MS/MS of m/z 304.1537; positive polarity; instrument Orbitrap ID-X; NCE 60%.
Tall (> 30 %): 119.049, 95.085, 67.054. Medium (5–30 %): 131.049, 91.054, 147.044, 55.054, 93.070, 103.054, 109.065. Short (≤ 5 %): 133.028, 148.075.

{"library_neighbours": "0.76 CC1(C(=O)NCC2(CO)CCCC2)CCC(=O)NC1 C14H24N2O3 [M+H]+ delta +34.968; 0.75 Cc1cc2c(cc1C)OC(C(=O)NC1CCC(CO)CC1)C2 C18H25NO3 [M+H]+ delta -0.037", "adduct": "[M+H]+", "formula": "C17H21NO4", "precursor_ion": "C17H22NO4+", "fragments": "119.049 C8H7O+; 95.085 C7H11+; 67.054 C5H7+"}
